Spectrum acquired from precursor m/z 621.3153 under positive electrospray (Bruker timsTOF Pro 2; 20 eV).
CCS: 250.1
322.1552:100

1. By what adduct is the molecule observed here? [2M+Na]+
2. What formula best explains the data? C17H21N3O2
